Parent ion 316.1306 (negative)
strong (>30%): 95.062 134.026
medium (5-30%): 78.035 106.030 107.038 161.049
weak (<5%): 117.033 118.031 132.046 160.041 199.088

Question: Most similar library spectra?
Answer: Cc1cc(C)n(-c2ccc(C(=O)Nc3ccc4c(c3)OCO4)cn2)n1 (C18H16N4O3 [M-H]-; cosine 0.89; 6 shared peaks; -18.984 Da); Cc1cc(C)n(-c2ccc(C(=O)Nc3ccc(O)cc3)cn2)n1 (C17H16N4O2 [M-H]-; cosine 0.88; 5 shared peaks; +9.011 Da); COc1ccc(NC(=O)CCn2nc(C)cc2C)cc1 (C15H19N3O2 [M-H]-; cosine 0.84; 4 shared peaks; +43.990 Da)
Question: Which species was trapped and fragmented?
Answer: [M-H]-
Question: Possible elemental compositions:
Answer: C16H19N3O4 (+1.0 ppm), C17H15N7 (-3.2 ppm), C17H20FN3S (+5.3 ppm); 41 CHNOPSFCl formulas within 10 ppm
Question: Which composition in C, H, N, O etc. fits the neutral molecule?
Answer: C16H19N3O4
Question: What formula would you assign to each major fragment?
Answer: 134.026 C7H4NO2-; 106.030 C6H4NO-; 95.062 C5H7N2-
Question: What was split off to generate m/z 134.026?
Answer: C9H14N2O2
Question: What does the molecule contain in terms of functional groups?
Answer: carboxylic acid; amide; methoxy; benzene ring; pyrazole
Question: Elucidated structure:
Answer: COc1ccc(NC(=O)CCn2nc(C)cc2C)c(C(=O)O)c1
Question: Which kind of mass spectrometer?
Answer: Bruker timsTOF Pro 2
Question: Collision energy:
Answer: 60 eV
Question: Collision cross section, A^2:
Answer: 180.7
